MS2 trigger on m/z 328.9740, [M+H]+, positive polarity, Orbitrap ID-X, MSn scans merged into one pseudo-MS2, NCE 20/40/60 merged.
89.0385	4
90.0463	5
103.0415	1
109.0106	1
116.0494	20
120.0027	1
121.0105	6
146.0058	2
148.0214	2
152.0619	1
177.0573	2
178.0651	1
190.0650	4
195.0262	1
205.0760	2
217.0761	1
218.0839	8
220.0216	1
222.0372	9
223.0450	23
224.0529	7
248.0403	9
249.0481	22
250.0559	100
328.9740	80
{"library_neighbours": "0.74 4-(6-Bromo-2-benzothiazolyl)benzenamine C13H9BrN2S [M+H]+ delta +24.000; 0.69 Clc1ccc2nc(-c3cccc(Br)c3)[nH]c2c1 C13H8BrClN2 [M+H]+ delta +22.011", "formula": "C15H9BrN2S", "fragments": "250.0559 C15H10N2S+, 249.0481 C15H9N2S+, 248.0403 C15H8N2S+", "neutral_losses": "Br (a bromine radical) to 250.0559, BrH (hydrogen bromide) to 249.0481", "class": "Azoles", "groups": "benzene ring, imidazole, thiazole, aryl bromide", "smiles": "Brc1ccc(-c2cn3c(n2)sc2ccccc23)cc1", "name": "2-(4-bromophenyl)benzo[d]imidazo[2,1-b]thiazole"}
